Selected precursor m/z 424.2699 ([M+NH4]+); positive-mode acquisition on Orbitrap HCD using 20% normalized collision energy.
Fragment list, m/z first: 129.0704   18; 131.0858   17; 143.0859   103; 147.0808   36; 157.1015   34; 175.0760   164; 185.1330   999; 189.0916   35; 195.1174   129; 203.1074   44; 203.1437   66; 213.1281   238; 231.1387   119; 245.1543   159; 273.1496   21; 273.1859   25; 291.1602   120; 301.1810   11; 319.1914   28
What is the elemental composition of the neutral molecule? C23H34O6. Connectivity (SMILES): C(C)(CC)CC(=O)OC1C(C(C)CCCOC(C)=O)=C(C)CC2OC(=O)C(=C)C21.
